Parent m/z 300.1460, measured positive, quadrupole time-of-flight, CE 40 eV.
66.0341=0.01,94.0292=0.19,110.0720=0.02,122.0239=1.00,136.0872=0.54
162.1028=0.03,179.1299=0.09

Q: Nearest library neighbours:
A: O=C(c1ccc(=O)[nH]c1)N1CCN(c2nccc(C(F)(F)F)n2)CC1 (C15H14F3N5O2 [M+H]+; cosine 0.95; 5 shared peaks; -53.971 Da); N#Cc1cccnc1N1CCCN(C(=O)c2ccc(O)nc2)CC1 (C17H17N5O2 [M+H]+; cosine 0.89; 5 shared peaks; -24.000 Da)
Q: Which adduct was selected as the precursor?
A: [M+H]+
Q: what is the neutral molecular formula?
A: C15H17N5O2
Q: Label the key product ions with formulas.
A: 179.1299 C9H15N4+; 162.1028 C9H12N3+; 136.0872 C7H10N3+; 122.0239 C6H4NO2+; 94.0292 C5H4NO+
Q: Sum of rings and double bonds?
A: 10
Q: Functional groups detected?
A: amide; pyridine; piperazine; pyrimidine
Q: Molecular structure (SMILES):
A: Cc1ccnc(N2CCN(C(=O)c3ccc(=O)[nH]c3)CC2)n1
Q: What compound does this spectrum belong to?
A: 5-[4-(4-methylpyrimidin-2-yl)piperazine-1-carbonyl]-1,2-dihydropyridin-2-one
